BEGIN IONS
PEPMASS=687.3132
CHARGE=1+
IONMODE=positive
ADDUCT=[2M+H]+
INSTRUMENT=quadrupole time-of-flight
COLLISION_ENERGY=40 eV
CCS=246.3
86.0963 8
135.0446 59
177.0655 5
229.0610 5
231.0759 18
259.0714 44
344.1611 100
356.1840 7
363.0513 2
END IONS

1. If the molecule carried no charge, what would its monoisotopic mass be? 343.1532
2. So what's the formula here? C18H21N3O4
3. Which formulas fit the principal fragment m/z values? 344.1611 C18H22N3O4+, 259.0714 C13H11N2O4+, 135.0446 C8H7O2+
4. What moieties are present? lactam, benzene ring
5. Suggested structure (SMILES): CC(C)CN1CC(c2nc(Cc3ccc4c(c3)OCO4)no2)CC1=O
